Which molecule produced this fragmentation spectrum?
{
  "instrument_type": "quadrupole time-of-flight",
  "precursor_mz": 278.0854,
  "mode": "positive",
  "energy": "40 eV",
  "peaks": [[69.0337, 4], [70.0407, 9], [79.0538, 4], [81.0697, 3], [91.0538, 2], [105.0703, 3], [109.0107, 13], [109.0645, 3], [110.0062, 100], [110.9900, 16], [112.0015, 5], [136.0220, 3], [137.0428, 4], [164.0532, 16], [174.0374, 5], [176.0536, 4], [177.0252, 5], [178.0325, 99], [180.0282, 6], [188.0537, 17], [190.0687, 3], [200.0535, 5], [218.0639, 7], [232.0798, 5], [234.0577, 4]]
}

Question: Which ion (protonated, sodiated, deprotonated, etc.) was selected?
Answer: [M+H]+
Question: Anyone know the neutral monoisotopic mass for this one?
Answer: 277.0773
Question: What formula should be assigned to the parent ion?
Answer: C14H16NO3S+
Question: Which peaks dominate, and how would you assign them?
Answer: 178.0325 C9H8NOS+, 164.0532 C9H10NS+, 70.0407 C4H6O+
Question: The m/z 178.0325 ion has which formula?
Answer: C9H8NOS+
Question: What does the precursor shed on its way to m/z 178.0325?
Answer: C5H8O2
Question: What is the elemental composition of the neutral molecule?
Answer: C14H15NO3S
Question: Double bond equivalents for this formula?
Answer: 8
Question: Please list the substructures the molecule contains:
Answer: ester; thiophene
Question: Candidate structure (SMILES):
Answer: C=C(C)COC(=O)Cc1nc(-c2cccs2)oc1C
